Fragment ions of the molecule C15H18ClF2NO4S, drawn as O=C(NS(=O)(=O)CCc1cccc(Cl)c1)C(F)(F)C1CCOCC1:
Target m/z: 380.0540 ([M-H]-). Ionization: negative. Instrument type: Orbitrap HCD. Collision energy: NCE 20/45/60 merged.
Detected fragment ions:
STRONG [30-100%]:
41.9983; 178.0683; 380.0536
MEDIUM [5-30%]:
128.0518; 158.0624
WEAK [0-5%]:
110.0410
